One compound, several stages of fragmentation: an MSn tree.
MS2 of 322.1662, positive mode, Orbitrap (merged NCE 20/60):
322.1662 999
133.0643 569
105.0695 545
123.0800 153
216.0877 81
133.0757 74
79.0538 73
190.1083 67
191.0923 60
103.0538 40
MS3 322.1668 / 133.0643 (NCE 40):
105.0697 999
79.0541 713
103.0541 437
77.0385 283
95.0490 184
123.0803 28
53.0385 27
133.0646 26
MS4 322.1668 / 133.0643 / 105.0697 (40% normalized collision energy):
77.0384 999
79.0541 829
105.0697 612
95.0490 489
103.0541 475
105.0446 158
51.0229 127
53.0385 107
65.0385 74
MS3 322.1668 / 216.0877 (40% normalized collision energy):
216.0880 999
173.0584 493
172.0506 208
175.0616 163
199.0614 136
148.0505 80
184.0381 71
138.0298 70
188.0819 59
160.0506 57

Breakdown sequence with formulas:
C18H20N5O+, minus C9H11N5 gives C9H9O+, minus CO gives C8H9+
C18H20N5O+, minus C8H10 gives C10H10N5O+
Adduct: [M+H]+
Formula: C18H19N5O
Smiles: Cc1ccc(C)c(C(=O)Nc2cnc(-n3nc(C)cc3C)nc2)c1
